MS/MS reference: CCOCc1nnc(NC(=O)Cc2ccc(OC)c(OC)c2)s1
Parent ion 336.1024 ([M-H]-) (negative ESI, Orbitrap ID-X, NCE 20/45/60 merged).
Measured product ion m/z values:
57.9751[25.7] / 72.9860[7.4] / 121.0289[14.0] (C7H5O2-) / 136.0523[24.3] / 158.0385[30.0] (C5H8N3OS-) / 204.0530[16.2] / 219.0765[63.7] / 336.1014[100.0] (C15H18N3O4S-)
